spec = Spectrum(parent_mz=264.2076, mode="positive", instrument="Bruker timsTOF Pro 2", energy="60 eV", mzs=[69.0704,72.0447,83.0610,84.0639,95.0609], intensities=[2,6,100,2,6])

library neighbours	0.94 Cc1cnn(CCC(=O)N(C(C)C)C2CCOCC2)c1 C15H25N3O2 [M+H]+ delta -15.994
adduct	[M+H]+
candidate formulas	C15H25N3O (+2.1 ppm), C13H30NO2P (-4.2 ppm), C14H30ClNO (-4.8 ppm); 5 CHNOPSFCl formulas within 10 ppm
formula	C15H25N3O
smiles	Cc1cnn(CCC(=O)NC2(C)CCCCCC2)c1
